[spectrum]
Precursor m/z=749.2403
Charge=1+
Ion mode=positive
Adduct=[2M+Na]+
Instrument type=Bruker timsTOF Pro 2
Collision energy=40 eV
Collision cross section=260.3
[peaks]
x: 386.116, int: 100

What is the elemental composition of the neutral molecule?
C17H21N3O4S
